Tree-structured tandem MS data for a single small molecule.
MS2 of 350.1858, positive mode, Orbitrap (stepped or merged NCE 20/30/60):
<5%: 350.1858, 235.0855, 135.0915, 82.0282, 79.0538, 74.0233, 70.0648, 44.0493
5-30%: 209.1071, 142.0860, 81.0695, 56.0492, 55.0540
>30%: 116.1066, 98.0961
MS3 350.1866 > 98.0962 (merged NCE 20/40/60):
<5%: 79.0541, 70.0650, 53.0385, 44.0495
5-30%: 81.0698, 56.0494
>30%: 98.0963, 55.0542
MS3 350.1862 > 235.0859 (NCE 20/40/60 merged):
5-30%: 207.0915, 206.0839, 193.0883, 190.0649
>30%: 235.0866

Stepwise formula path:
C21H24N3O2+ -(C15H12N2O2)-> C6H12N+
C21H24N3O2+ -(C6H13NO)-> C15H11N2O+
- So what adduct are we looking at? [M+H]+
- State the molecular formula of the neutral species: C21H23N3O2
- Translate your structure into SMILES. CC1CCC(O)CN1C(=O)Nc1c(-c2ccccc2)[nH]c2ccccc12
- Name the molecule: rac-(2R,5S)-5-hydroxy-2-methyl-N-(2-phenyl-1H-indol-3-yl)piperidine-1-carboxamide
